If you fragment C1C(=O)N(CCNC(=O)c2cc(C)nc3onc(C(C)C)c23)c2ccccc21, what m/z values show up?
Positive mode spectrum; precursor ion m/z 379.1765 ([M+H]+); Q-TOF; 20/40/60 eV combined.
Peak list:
# Peak m/z | Abundance
379.1777 | 45
337.1298 | 381
220.1090 | 26
204.0773 | 24
178.0616 | 122
161.0350 | 33
160.0760 | 1000
132.0812 | 848
117.0577 | 267
105.0704 | 22
91.0547 | 189
Ion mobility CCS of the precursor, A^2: 195.4
